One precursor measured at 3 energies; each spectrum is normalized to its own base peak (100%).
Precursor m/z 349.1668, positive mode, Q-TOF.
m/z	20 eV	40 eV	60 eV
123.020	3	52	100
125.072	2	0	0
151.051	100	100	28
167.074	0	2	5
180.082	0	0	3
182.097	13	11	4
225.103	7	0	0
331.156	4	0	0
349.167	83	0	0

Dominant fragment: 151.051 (C7H7N2O2+) at low energy, 123.020 (C5H3N2O2+) at high energy.
ADDUCT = [M+H]+
FORMULA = C20H20N4O2
SMILES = O=C(NC(Cc1ccccc1)c1ccccn1)c1cnn2c1OCCC2
NAME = N-[2-phenyl-1-(pyridin-2-yl)ethyl]-5H,6H,7H-pyrazolo[3,2-b][1,3]oxazine-3-carboxamide
